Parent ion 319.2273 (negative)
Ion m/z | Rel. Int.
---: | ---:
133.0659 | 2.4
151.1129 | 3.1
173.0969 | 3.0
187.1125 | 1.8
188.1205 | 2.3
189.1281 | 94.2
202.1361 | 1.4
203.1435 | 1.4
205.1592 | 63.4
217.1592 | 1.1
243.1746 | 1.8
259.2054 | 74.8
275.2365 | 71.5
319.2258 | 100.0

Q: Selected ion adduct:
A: [M-H]-
Q: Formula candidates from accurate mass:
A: C18H34F2S (-1.1 ppm), C20H32O3 (-1.8 ppm), C13H29FN6O2 (+3.0 ppm); 6 CHNOPSFCl formulas within 5 ppm
Q: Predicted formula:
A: C20H32O3
Q: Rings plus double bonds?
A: 5
Q: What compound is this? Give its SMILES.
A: CC1=CC(=O)C2C(C)(C)CCCC2(C)C1CCC(C)CC(=O)O
Q: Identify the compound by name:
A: 6-Oxocativic acid
Q: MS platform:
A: Orbitrap ID-X, MSn scans merged into one pseudo-MS2
Q: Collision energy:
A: stepped or merged NCE 20/40/45/60
